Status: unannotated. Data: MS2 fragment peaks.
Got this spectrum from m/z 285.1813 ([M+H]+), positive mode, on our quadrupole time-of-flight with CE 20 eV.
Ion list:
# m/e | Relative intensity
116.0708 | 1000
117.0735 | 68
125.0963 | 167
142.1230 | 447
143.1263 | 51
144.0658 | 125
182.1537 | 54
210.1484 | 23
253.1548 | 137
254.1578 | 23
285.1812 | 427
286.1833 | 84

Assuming [M+H]+, subtracting the adduct gives 285.1813 - 1.0073 = 284.1740 Da for the neutral.
With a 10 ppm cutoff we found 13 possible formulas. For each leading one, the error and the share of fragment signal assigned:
C14H24N2O4 +1.5 ppm, 90%
C12H26F2N2OS +2.2 ppm, 36%
C8H25N6O3P +5.1 ppm, 76%
C12H21FN6O -7.3 ppm, 32%
We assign C14H24N2O4, which fits the MS/MS peaks best (+1.5 ppm; RDBE = 4).
So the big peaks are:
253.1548 C13H21N2O3+, loss of methanol (CH4O)
144.0658 C6H10NO3+, loss of C8H15NO
142.1230 C8H16NO+, loss of C6H9NO3
125.0963 C8H13O+, loss of C6H12N2O3
116.0708 C5H10NO2+, loss of C9H15NO2
On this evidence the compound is methyl N-[1-({7,7-dimethyl-2-oxabicyclo[3.2.0]heptan-6-yl}carbamoyl)-1-methylethyl]carbamate (C14H24N2O4), SMILES COC(=O)NC(C)(C)C(=O)NC1C2CCOC2C1(C)C.
